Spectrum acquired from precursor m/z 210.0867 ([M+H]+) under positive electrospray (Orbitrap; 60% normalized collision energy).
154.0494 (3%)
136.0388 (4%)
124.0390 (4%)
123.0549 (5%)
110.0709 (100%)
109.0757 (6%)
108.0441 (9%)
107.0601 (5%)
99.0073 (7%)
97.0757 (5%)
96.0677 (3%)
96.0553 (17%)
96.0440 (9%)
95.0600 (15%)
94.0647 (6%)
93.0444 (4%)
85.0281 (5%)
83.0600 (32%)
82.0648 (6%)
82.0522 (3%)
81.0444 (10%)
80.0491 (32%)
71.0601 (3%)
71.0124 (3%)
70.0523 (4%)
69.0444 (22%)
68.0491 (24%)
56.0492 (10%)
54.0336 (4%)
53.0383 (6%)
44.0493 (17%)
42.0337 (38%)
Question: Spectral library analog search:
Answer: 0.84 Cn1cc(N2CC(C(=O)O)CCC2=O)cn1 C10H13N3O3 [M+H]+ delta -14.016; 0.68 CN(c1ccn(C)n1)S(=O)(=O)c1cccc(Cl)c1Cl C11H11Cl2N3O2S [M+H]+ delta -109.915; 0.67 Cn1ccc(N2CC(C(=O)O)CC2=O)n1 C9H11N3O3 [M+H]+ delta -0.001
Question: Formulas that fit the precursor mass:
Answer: C7H13F2N3S (-1.9 ppm), C9H11N3O3 (-3.0 ppm)
Question: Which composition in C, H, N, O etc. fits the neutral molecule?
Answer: C9H11N3O3
Question: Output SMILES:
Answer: n1(C)cc(N2CC(C(=O)O)CC2=O)cn1
